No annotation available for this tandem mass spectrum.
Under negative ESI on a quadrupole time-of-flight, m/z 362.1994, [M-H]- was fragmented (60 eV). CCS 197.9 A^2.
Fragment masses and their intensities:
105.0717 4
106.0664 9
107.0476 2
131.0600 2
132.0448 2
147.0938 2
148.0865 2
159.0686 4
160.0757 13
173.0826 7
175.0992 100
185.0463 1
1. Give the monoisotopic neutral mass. 363.2059
2. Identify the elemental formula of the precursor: C21H24N5O-
3. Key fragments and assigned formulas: 175.0992 C9H11N4-, 173.0826 C9H9N4-, 160.0757 C10H10NO-, 159.0686 C8H7N4-, 105.0717 C8H9-
4. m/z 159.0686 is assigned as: C8H7N4-
5. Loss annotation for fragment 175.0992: C12H13NO
6. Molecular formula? C21H25N5O
7. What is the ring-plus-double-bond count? 12
8. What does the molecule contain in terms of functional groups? urea; benzene ring; pyridine
9. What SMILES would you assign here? CC(C)c1nnc2ccc(NC(=O)N3CCCc4ccccc4CC3)cn12
